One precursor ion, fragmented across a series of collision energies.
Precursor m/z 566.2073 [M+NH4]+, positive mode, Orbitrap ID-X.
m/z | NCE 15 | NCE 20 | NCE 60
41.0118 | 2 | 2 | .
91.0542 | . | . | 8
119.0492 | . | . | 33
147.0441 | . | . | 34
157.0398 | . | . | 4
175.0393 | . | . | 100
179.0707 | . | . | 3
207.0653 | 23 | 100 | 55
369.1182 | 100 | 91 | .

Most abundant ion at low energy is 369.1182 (C17H21O9+); at high energy it is 175.0393 (C10H7O3+).
Which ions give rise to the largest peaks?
369.1182 C17H21O9+; 207.0653 C11H11O4+; 175.0393 C10H7O3+; 147.0441 C9H7O2+; 119.0492 C8H7O+
Assigned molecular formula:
C23H32O15
Name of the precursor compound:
Sibiricose A6
Give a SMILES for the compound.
COc1cc(C=CC(=O)OC2C(O)C(CO)OC2(CO)OC2OC(CO)C(O)C(O)C2O)cc(OC)c1O
